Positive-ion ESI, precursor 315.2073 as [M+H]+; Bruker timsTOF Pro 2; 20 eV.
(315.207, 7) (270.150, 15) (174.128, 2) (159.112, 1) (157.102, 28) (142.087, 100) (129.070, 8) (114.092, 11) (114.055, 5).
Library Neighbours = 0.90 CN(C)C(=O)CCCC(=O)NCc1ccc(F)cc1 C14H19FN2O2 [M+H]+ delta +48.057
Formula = C19H26N2O2
Precursor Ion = C19H27N2O2+
Fragments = 270.150 C17H20NO2+; 157.102 C12H13+; 142.087 C7H12NO2+
Groups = amide, benzene ring
Name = N-ethyl-5-oxo-5-{1-phenyl-2-azaspiro[3.3]heptan-2-yl}pentanamide
Smiles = c1ccccc1C1N(C(=O)CCCC(=O)NCC)CC12CCC2
